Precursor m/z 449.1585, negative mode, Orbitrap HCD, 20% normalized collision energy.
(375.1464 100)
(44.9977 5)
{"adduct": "[M+HCOO]-", "formula": "C21H20N6O3", "groups": "amide, lactam, benzene ring, morpholine", "smiles": "O=C1COCC(CC2CN(C(=O)c3cccc(-n4cnnn4)c3)c3ccccc32)N1"}
